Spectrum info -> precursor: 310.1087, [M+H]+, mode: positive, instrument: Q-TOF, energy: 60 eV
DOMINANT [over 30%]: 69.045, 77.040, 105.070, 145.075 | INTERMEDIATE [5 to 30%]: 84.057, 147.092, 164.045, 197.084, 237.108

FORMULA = C13H18F3NO2S
SMILES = Cc1cc(C)c(C)c(S(=O)(=O)N(C)CC(F)(F)F)c1C
